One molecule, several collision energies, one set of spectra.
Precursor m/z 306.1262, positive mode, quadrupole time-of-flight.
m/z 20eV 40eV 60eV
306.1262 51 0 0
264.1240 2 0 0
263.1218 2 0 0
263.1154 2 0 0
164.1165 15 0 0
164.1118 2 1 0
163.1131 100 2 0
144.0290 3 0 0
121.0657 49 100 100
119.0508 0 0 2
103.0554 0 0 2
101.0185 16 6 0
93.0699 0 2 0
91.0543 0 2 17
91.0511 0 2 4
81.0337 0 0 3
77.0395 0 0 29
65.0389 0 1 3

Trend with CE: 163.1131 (C11H15O+) dominant early, 121.0657 (C8H9O+) dominant late.
adduct	[M+H]+
fragments	163.1131 C11H15O+; 121.0657 C8H9O+; 101.0185 C3H5N2S+; 91.0543 C7H7+; 77.0395 C6H5+
formula	C15H19N3O2S
smiles	CCCOc1ccc(CNC(=O)c2snnc2C)c(C)c1
